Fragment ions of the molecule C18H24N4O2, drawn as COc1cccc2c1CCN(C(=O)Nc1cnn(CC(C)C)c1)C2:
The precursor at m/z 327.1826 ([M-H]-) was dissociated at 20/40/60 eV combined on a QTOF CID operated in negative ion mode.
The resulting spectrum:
| m/z | rel. int. | ion |
|---|---|---|
| 81.0338 | 5 |  |
| 108.0207 | 3 | C4H2N3O- |
| 132.0450 | 10 | C8H6NO- |
| 138.1032 | 26 | C7H12N3- |
| 144.0452 | 23 | C9H6NO- |
| 146.0609 | 8 | C9H8NO- |
| 164.0825 | 17 | C8H10N3O- |
| 173.0482 | 20 |  |
| 188.0719 | 42 | C11H10NO2- |
| 327.1828 | 100 | C18H23N4O2- |
